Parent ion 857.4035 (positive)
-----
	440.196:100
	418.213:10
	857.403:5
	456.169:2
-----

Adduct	[2M+Na]+
Formula	C22H28FN3O4
Instrument	Bruker timsTOF Pro 2
Collision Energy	20 eV
Ccs	279.9
